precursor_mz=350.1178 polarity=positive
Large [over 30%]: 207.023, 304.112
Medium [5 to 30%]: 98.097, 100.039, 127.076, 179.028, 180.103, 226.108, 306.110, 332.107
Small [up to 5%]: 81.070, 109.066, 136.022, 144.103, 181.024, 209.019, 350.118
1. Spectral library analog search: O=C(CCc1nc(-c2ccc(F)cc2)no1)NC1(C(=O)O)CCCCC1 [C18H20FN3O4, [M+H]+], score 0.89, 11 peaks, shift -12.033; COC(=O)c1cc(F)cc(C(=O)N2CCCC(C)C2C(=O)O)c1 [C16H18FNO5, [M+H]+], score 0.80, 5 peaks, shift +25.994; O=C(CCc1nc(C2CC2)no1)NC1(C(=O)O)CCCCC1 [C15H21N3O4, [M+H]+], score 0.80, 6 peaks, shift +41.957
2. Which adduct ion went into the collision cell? [M+H]+
3. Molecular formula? C16H19N3O4S
4. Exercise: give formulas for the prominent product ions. 304.112 C15H18N3O2S+, 207.023 C9H7N2O2S+, 180.103 C10H14NO2+, 179.028 C8H7N2OS+, 98.097 C6H12N+
5. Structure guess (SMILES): O=C(CCc1nc(-c2cccs2)no1)NC1(C(=O)O)CCCCC1
6. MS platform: Bruker timsTOF Pro 2
7. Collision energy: 20 eV
8. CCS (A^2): 181.4
